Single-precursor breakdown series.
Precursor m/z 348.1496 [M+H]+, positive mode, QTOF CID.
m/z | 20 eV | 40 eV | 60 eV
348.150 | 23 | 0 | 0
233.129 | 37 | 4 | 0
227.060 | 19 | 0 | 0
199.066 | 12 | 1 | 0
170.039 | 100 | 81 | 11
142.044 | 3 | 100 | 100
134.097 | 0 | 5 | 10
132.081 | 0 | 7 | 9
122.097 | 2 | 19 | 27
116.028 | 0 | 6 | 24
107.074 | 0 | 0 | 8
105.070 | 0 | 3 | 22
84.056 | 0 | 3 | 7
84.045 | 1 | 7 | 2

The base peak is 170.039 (C6H8N3OS+) when the collision energy is low and 142.044 (C5H8N3S+) when it is high.
Interpreted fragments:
233.129 C13H17N2O2+, 199.066 C7H11N4OS+, 170.039 C6H8N3OS+, 142.044 C5H8N3S+, 134.097 C9H12N+, 122.097 C8H12N+, 116.028 C3H6N3S+, 105.070 C8H9+
Elemental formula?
C16H21N5O2S
Deduced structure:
Cc1cccc(C)c1NC(=O)CNC(=O)C(C)Sc1nncn1C
Common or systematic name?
N-{[(2,6-dimethylphenyl)carbamoyl]methyl}-2-[(4-methyl-4H-1,2,4-triazol-3-yl)sulfanyl]propanamide
